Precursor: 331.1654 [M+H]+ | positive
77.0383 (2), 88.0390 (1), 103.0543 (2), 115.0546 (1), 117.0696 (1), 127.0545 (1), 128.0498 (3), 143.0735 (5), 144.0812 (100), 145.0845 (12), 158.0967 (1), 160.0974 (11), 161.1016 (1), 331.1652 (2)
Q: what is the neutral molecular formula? C18H22N2O4. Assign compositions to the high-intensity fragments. 160.0974 C7H14NO3+; 144.0812 C10H10N+; 143.0735 C10H9N+. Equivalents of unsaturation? 9. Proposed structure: Cn1cc(CC(=O)N(CC(=O)O)C2CCOCC2)c2ccccc21. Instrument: Bruker timsTOF Pro 2. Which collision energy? 20/40/60 eV combined. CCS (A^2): 179.2.
